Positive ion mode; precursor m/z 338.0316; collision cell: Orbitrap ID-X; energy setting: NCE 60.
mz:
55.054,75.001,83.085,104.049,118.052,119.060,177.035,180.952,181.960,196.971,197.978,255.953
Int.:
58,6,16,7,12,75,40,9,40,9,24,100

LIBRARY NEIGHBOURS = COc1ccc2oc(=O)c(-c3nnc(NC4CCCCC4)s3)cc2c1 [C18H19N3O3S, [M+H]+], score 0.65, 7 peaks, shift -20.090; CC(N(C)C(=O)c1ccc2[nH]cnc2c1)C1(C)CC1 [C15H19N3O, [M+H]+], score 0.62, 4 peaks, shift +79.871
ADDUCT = [M+H]+
FORMULA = C14H16BrN3S
RDBE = 8
SMILES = S=c1[nH]nc(-c2ccccc2Br)n1C1CCCCC1
